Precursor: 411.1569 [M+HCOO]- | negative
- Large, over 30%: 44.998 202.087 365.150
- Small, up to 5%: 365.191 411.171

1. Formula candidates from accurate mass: C21H22N2O4 (+2.0 ppm), C9H25F3N8S2 (-2.4 ppm), C18H29ClF2OS (-2.4 ppm), C19H27FN2S2 (-3.5 ppm), C13H27ClN6O2S (-4.8 ppm); 40 CHNOPSFCl formulas within 5 ppm
2. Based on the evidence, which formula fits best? C21H22N2O4
3. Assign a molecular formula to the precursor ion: C22H23N2O6-
4. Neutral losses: CH2O2 (formic acid from the adduct) to 365.150
5. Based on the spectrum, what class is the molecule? Organoheterocyclic compounds > Indoles and derivatives
6. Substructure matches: amide; methoxy; benzene ring; indole
7. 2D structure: COc1cc2c(cc1C(=O)NCCc1c[nH]c3ccccc13)OCCCO2
8. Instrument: Orbitrap ID-X
9. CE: NCE 20%
